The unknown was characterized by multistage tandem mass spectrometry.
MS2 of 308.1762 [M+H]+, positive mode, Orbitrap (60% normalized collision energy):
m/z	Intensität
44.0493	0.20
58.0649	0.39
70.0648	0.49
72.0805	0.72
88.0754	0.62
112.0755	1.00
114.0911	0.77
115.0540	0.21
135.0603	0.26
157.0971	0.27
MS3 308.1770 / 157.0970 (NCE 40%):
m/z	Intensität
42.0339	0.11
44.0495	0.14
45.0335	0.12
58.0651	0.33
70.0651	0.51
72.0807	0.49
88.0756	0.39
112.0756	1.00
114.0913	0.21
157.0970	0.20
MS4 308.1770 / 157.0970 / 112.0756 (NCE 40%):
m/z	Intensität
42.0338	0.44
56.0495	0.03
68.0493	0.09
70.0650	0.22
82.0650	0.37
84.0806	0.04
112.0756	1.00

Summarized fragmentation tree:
C16H23FN3O2+, minus C9H10FN gives C7H13N2O2+, minus CH3NO gives C6H10NO+
Q: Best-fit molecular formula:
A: C16H22FN3O2
Q: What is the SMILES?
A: CN1CCOC(CNC(=O)NC2CC2c2cccc(F)c2)C1
